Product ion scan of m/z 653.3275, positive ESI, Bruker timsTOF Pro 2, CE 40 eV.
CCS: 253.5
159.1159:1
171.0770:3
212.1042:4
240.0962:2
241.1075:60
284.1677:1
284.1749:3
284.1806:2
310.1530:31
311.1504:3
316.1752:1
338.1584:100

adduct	[2M+Na]+
formula	C16H21N5O2
fragments	338.1584 C16H21N5NaO2+, 241.1075 C13H13N4O+, 212.1042 C12H15NNaO+
smiles	CCOc1ccc(C2CCCN2C(=O)Cn2nnnc2C)cc1
